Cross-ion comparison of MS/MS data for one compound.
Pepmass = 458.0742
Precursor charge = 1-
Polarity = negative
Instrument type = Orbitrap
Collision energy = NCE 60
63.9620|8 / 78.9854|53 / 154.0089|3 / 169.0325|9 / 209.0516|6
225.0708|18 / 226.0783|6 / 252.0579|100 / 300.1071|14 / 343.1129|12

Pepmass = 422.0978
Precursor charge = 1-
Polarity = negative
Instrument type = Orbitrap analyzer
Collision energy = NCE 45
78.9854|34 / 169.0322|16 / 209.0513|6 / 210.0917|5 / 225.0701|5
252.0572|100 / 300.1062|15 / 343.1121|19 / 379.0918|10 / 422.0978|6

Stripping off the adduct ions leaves 423.1048 from 458.0742 as [M+Cl]-, 423.1051 from 422.0978 as [M-H]-.
{"formula": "C22H18FN3O3S", "fragments": "from the [M-H]- precursor, 343.1121 C21H14FN3O-; 209.0513 C13H6FN2-; 169.0322 C8H9O2S-; 78.9854 CH3O2S-", "name": "N-[4-(4-fluoro-1H-1,3-benzodiazol-2-yl)phenyl]-5-methanesulfonyl-2-methylbenzamide", "smiles": "Cc1ccc(S(C)(=O)=O)cc1C(=O)Nc1ccc(-c2nc3c(F)cccc3[nH]2)cc1"}
